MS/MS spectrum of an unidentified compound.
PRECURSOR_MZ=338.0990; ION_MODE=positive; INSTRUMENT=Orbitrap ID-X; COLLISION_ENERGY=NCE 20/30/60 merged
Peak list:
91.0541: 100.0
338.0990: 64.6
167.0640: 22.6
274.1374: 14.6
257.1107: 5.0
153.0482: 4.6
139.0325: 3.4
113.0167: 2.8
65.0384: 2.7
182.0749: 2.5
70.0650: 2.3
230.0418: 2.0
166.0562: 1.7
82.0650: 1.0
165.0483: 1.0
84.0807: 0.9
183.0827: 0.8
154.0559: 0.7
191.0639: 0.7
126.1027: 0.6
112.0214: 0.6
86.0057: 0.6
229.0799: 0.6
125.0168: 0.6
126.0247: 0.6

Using [M+H]+, the arithmetic 338.0990 - 1.0073 gives 337.0917 Da for M.
Mass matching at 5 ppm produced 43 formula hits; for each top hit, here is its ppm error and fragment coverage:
C15H19N3O2S2 -0.4 ppm, 100%
C13H13F2N7S -1.2 ppm, 88%
C10H20ClN7S2 +2.1 ppm, 88%
C12H17F2N3O4S +2.8 ppm, 88%
C12H20FN3O3S2 -3.8 ppm, 88%
Result: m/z 230.0418 explained (C8H12N3OS2+, C15H19N3O2S2); not explained (C13H13F2N7S).
Final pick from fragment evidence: C15H19N3O2S2, at -0.4 ppm, RDBE 8.
Assigned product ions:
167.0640 C8H11N2S+, loss of C7H9NO2S
153.0482 C7H9N2S+, loss of C8H11NO2S
139.0325 C6H7N2S+, loss of C9H13NO2S
91.0541 C7H7+, loss of C8H13N3O2S2; benzyl/tropylium
Pieces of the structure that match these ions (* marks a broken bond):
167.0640 *CC1CCCN1c1nccs1
153.0482 *C1CCCN1c1nccs1
139.0325 *CCCN(*)c1nccs1
91.0541 *Cc1ccccc1
The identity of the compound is C1(CNS(=O)(=O)Cc2ccccc2)CCCN1c1nccs1, formula C15H19N3O2S2.
